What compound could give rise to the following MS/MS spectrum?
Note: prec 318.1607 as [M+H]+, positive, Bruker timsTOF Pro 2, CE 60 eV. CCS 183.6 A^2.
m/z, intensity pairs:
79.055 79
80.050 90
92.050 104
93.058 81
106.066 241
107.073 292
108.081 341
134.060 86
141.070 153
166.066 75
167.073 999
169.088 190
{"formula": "C20H19N3O", "name": "2-(3-methylpyridin-4-yl)-N-[phenyl(pyridin-4-yl)methyl]acetamide", "smiles": "Cc1cnccc1CC(=O)NC(c1ccccc1)c1ccncc1"}
